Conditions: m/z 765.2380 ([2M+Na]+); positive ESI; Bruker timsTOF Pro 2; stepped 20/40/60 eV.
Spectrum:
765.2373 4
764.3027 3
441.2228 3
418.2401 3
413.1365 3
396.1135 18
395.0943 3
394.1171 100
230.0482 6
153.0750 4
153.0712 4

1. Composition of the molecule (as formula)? C17H18ClN7O
2. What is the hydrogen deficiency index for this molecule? 12
3. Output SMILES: CCc1nc(C(=O)NC2CCCn3ncnc32)nn1-c1ccccc1Cl
